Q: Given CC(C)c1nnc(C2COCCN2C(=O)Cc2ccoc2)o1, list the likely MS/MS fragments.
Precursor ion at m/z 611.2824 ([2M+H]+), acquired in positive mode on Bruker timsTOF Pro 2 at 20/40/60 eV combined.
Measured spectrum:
(306.1465,100.0) C15H20N3O4+;(198.1298,3.7);(198.1241,22.1) C9H16N3O2+;(113.0711,4.0) C5H9N2O+;(109.0281,6.7) C6H5O2+;(86.0605,33.6) C4H8NO+;(81.0347,4.2) C5H5O+
